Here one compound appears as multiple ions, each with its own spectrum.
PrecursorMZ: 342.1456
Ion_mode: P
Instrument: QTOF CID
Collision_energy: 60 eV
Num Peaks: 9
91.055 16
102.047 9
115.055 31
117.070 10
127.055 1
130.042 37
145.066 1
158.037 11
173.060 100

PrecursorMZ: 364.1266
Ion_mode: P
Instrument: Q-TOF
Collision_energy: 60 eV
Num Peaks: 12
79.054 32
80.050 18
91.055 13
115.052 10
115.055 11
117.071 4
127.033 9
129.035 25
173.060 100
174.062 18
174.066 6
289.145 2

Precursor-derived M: 341.1383 from 342.1456 as [M+H]+, 341.1374 from 364.1266 as [M+Na]+.
formula	C18H19N3O4
fragments	from the [M+H]+ precursor, 173.060 C11H9O2+, 117.070 C9H9+, 115.055 C9H7+, 102.047 C8H6+, 91.055 C7H7+
smiles	CCc1ccc2occ(C(=O)N3CCOCC3c3noc(C)n3)c2c1
